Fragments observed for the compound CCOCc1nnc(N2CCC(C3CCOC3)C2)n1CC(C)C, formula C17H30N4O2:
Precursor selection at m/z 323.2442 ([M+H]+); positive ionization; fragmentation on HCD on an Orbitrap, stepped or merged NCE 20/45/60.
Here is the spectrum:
picco 57.0698: 4
picco 68.0493: 6
picco 80.0493: 4
picco 81.0697: 10
picco 94.0650: 4
picco 95.0854: 4
picco 140.1070: 10
picco 166.1227: 8
picco 193.1336: 11
picco 221.1398: 43
picco 277.2025: 6
picco 323.2441: 100
